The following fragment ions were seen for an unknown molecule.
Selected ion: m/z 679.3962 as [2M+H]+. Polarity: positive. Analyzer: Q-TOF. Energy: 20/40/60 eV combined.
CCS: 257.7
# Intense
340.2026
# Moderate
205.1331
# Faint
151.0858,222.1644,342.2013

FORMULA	C20H25N3O2
SMILES	Cn1ccc(CN2CCC(NC(=O)Cc3ccccc3)CC2)cc1=O
NAME	N-{1-[(1-methyl-2-oxo-1,2-dihydropyridin-4-yl)methyl]piperidin-4-yl}-2-phenylacetamide
